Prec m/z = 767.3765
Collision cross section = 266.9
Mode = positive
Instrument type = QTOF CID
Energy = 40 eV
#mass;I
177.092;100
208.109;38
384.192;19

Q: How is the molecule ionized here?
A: [2M+H]+
Q: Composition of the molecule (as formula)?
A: C21H25N3O4
Q: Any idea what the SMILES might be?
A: CCOc1ccc2c(c1)C(NC(=O)c1c[nH]c(C(=O)N3CCCC3)c1)CCO2
